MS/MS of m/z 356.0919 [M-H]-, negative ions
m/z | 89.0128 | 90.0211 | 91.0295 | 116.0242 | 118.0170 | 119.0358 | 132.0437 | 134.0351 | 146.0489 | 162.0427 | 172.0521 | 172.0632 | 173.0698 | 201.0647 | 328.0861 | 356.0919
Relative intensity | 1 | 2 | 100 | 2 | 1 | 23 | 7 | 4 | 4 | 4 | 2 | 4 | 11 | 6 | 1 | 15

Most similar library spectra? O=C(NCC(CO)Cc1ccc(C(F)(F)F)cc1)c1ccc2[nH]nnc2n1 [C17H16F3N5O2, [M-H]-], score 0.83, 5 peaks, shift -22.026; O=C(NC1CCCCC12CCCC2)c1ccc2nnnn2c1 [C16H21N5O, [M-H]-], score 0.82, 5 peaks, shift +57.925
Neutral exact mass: 357.0993
Determine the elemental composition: C17H16ClN5O2
Note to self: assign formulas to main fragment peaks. 172.0632 C8H6N5-, 162.0427 C6H4N5O-, 119.0358 C5H3N4-
What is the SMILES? O=C(NC1(Cc2ccc(Cl)cc2)CCOC1)c1ccc2[nH]nnc2n1
Instrument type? Bruker timsTOF Pro 2
Collision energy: 40 eV
CCS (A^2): 186.9
